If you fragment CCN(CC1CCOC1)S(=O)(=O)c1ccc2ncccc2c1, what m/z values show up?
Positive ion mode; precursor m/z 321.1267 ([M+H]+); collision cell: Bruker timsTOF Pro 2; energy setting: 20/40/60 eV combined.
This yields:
mass = 85.065 | h = 3 | ann = C5H9O+; mass = 98.097 | h = 2 | ann = C6H12N+; mass = 102.047 | h = 8
mass = 117.058 | h = 2; mass = 118.065 | h = 3; mass = 128.050 | h = 18 | ann = C9H6N+
mass = 128.107 | h = 5 | ann = C7H14NO+; mass = 129.058 | h = 100 | ann = C9H7N+; mass = 146.060 | h = 20
mass = 192.012 | h = 8 | ann = C9H6NO2S+; mass = 194.028 | h = 4 | ann = C9H8NO2S+; mass = 237.069 | h = 5 | ann = C11H13N2O2S+
mass = 249.070 | h = 6 | ann = C12H13N2O2S+; mass = 321.128 | h = 88 | ann = C16H21N2O3S+
CCS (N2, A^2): 173.6
